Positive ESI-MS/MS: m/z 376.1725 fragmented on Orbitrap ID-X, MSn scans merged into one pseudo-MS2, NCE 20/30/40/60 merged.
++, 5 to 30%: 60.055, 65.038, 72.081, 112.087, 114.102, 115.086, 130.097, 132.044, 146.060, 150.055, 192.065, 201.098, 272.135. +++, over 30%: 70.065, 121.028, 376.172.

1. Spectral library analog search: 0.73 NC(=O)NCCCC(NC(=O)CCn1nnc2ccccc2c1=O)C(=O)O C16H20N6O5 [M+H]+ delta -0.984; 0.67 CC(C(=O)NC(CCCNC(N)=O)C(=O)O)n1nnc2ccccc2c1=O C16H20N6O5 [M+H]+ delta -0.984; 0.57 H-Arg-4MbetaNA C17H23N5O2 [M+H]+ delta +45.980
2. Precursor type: [M+H]+
3. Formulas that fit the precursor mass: C12H26FN3O9 (-0.2 ppm), C16H21N7O4 (-0.7 ppm), C15H25N3O8 (+2.8 ppm), C13H27F2N3O5S (+3.4 ppm); 37 CHNOPSFCl formulas within 5 ppm
4. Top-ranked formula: C16H21N7O4
5. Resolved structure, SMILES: NC(N)=NCCCC(NC(=O)CCn1nnc2ccccc2c1=O)C(=O)O
